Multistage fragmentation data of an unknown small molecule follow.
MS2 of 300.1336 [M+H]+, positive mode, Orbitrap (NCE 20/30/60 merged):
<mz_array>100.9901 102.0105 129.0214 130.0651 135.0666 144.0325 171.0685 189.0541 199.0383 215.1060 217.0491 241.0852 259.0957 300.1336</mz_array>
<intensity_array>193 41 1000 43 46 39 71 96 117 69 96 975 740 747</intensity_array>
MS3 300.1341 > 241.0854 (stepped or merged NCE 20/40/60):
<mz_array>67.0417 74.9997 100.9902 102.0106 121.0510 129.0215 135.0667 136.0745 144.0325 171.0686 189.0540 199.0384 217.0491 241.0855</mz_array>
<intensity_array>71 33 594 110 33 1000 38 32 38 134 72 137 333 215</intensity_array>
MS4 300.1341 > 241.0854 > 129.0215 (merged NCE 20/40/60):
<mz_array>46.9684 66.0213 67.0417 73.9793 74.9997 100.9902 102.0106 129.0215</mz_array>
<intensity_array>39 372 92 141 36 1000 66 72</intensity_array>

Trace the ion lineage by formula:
C11H19ClN7O+ -(CH5N3)-> C10H14ClN4O+
Question: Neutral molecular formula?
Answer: C11H18ClN7O
Question: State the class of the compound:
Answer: Pyrazines
Question: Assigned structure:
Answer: CCN(c1nc(N)c(C(=O)N=C(N)N)nc1Cl)C(C)C
Question: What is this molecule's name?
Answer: EIPA
